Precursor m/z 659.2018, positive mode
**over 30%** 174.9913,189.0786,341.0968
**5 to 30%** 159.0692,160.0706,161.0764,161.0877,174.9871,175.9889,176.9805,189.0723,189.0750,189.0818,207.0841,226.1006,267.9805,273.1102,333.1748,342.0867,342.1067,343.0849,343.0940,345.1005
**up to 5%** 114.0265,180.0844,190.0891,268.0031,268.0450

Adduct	[2M+Na]+
Neutral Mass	318.1072
Formula	C13H22N2O3S2
Smiles	Cc1cc(S(=O)(=O)NC(C(=O)N(C)C)C(C)C)c(C)s1
Instrument	Bruker timsTOF Pro 2
Collision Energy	60 eV
Ccs	245.4
